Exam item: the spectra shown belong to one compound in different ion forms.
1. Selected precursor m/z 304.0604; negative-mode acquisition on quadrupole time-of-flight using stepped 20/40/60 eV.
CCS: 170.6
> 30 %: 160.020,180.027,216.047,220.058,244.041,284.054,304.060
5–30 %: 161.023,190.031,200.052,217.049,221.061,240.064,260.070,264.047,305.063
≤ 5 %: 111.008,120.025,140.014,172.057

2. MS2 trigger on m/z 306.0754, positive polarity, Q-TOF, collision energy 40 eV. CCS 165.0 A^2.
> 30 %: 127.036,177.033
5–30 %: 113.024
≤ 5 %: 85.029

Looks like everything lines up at 305.0677 from 304.0604 as [M-H]-, 305.0681 from 306.0754 as [M+H]+ neutral.
{"formula": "C13H11F4NO3", "fragments": "from the [M+H]+ precursor, 113.024 C5H5O3+", "smiles": "c1(C(NC(=O)C2CC2C(=O)O)C(F)(F)F)ccc(F)cc1", "name": "2-{[2,2,2-trifluoro-1-(4-fluorophenyl)ethyl]carbamoyl}cyclopropane-1-carboxylic acid"}
